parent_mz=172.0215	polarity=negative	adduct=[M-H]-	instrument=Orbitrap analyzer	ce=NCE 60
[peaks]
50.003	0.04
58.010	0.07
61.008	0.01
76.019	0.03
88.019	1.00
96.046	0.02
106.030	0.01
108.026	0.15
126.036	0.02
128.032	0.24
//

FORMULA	C7H5F2NO2
GROUPS	carboxylic acid, pyridine
SMILES	O=C(O)c1ccc(C(F)F)nc1
NAME	6-(DIFLUOROMETHYL)NICOTINIC ACID
